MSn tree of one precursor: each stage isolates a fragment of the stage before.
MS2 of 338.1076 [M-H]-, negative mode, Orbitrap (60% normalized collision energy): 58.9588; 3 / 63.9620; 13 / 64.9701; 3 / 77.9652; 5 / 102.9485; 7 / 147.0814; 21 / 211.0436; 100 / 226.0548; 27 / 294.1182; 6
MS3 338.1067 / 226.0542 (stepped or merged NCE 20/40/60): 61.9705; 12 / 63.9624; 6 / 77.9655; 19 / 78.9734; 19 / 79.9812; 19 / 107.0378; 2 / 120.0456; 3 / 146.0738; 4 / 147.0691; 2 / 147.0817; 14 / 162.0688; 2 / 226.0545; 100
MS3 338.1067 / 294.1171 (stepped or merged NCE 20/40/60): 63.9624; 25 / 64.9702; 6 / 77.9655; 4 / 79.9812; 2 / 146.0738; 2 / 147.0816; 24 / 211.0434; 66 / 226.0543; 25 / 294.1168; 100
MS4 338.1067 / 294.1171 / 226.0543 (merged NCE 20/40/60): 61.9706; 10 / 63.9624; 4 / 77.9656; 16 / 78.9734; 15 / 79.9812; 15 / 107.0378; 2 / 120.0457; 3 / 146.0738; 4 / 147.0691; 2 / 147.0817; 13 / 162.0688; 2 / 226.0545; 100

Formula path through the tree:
C16H20NO5S-, minus C6H8O2 gives C10H12NO3S-
C16H20NO5S-, minus CO2 gives C15H20NO3S-, minus C5H8 gives C10H12NO3S-
{"formula": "C16H21NO5S", "smiles": "CC1(C)Cc2cc(S(=O)(=O)N3CCC(C(=O)O)C3C)ccc2O1"}
